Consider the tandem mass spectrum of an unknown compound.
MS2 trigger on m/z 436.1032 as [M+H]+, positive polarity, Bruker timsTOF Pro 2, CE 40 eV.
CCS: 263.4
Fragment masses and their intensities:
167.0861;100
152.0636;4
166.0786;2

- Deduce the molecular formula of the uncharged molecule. C23H22BrN3O
- Identify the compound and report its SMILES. O=C(c1cncc(Br)c1)N1CCN(C(c2ccccc2)c2ccccc2)CC1
